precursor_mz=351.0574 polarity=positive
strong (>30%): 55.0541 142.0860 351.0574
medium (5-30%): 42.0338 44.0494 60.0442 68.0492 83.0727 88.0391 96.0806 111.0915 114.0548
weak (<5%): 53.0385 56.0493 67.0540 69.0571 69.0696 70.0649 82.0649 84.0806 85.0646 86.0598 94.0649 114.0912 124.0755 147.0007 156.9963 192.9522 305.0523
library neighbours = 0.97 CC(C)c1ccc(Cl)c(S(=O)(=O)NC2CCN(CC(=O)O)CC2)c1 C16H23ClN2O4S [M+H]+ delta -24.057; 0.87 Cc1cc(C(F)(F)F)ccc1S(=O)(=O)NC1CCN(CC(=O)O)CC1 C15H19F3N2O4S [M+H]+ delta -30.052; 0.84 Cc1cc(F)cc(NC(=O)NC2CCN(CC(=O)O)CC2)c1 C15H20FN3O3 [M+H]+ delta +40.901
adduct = [M+H]+
formula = C13H16ClFN2O4S
precursor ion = C13H17ClFN2O4S+
groups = carboxylic acid; tertiary amine; sulfonamide; benzene ring; piperidine; aryl fluoride; aryl chloride
smiles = O=C(O)CN1CCC(NS(=O)(=O)c2cc(F)cc(Cl)c2)CC1
instrument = Orbitrap ID-X, MSn scans merged into one pseudo-MS2
collision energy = merged NCE 15/20/40/60
